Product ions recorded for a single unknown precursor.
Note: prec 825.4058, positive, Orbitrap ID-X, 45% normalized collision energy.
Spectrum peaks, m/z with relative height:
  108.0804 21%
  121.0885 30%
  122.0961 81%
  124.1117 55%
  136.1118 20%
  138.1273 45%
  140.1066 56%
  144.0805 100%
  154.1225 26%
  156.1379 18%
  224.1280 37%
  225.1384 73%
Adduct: [M+H]+
Formula: C46H56N4O10
Smiles: CCC1(O)CC2CN(CCc3c([nH]c4ccccc34)C(C(=O)OC)(c3cc4c(cc3OC)N(C=O)C3C(O)(C(=O)OC)C(OC(C)=O)C5(CC)C=CCN6CCC43C65)C2)C1
Name: vincristine
